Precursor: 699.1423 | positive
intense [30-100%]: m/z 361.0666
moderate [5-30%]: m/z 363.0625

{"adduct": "[2M+Na]+", "formula": "C15H18N2O3S2", "rdbe": "8", "instrument": "Bruker timsTOF Pro 2", "collision_energy": "40 eV", "ccs": "262.4"}
